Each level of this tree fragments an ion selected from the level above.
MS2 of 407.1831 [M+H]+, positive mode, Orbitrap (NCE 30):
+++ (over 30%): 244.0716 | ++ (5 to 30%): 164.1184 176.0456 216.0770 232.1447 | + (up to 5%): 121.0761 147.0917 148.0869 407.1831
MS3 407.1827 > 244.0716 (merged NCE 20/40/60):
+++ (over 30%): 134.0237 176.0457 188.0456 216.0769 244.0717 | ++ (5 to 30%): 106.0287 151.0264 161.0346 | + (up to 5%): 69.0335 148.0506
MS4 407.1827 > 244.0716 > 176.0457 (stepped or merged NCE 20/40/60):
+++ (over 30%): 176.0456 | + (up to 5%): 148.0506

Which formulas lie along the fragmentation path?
C21H23N6O3+ -(C9H13N3)-> C12H10N3O3+ -(C4H4O)-> C8H6N3O2+
- Neutral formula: C21H22N6O3
- Structural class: Organoheterocyclic compounds > Diazinanes > Piperazines
- Best-matching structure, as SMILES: O=C(CCCn1ncn2c(cc3occc32)c1=O)N1CCN(c2ccccn2)CC1
- Chemical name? 7-{4-OXO-4-[4-(2-PYRIDYL)PIPERAZINO]BUTYL}FURO[2',3':4,5]PYRROLO[1,2-D][1,2,4]TRIAZIN-8(7H)-ONE
